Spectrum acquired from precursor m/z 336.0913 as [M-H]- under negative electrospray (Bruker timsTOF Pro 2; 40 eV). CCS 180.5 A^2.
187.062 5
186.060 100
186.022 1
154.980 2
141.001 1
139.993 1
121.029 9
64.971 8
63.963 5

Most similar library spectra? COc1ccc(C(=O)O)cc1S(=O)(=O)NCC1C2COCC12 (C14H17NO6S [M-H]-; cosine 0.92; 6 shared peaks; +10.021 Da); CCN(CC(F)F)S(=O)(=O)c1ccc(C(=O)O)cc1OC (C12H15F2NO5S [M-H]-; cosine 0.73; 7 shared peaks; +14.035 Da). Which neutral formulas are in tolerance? C16H19NO5S (+0.5 ppm), C20H11N5O (+6.6 ppm), C12H15N7O3S (+8.5 ppm); 72 CHNOPSFCl formulas within 10 ppm. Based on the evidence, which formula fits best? C16H19NO5S. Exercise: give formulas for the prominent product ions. 186.060 C8H12NO2S-, 121.029 C7H5O2-, 64.971 HO2S-. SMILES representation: COc1ccc(C(=O)O)cc1S(=O)(=O)N1CC2CC=CCC2C1.
